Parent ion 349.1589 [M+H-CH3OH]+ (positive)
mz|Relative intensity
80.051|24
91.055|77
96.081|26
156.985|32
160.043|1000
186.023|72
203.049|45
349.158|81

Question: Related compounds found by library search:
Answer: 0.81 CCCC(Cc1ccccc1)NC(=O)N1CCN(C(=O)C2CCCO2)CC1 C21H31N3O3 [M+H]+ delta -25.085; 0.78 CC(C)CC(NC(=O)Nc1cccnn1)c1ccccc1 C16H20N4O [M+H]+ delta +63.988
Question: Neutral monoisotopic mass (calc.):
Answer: 380.1770
Question: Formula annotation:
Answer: C19H28N2O4S
Question: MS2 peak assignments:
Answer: 203.049 C7H11N2O3S+; 186.023 C7H8NO3S+; 160.043 C6H10NO2S+; 91.055 C7H7+
Question: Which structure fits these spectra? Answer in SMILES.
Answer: CCC(CCc1ccccc1)NC(=O)N1CC2C(OC)CS(=O)(=O)C2C1
Question: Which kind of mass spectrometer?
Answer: Bruker timsTOF Pro 2
Question: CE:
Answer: 20/40/60 eV combined
Question: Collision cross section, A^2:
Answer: 176.1
